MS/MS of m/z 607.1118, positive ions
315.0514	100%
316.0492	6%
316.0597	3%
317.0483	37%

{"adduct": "[2M+Na]+", "formula": "C14H13ClN2O3", "instrument": "Bruker timsTOF Pro 2", "collision_energy": "20 eV", "ccs": "241.4"}
